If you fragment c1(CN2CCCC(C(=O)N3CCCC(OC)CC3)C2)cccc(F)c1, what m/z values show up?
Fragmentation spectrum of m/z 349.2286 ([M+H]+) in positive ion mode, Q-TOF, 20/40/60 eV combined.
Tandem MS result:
# Ion m/z	Abund %
83.029	4
98.097	3
109.045	85
130.123	2
152.087	7
192.119	39
220.114	23
349.230	100
CCS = 179.8
